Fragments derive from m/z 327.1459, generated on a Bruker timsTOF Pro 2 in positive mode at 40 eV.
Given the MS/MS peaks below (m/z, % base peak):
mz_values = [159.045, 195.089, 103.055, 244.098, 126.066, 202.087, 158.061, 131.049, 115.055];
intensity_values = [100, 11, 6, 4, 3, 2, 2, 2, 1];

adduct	[M+H]+
formula	C17H18N4O3
smiles	Cc1c(C(=O)N2CCOC(c3nncn3C)C2)oc2ccccc12
